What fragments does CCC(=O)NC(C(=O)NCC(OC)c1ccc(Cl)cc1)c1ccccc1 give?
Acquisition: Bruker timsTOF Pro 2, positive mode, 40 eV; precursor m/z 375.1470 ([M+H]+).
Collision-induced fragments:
large: 106.0656 [C7H8N+]
medium: 154.0422 [C8H9ClN+], 192.0940, 227.0624
small: 79.0547 [C6H7+], 118.0656 [C8H8N+], 119.0735 [C8H9N+], 162.0919 [C10H12NO+]
CCS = 187.7
